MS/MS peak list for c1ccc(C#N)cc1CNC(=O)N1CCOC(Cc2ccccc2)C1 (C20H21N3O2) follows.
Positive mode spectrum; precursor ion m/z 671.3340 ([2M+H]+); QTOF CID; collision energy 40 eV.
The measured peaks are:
Major (above 30% of base peak): 336.171 [C20H22N3O2+],178.123 [C11H16NO+] | Moderate (5-30%): 204.101 [C12H14NO2+],117.071 [C9H9+]
CCS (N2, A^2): 239.8
